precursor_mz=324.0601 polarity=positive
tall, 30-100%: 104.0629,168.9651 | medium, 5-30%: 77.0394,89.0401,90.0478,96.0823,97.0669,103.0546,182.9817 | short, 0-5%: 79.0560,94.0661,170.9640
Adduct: [M+H-H2O]+
Formula: C15H20BrNO3
Fragments: 182.9817 C8H8Br+; 168.9651 C7H6Br+; 104.0629 C8H8+
Groups: amide, alcohol, benzene ring, aryl bromide
Smiles: C(=O)(CCc1ccc(Br)cc1)NCC1(O)CCOCC1
Instrument: Bruker timsTOF Pro 2
Collision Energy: 60 eV
Ccs: 168.4
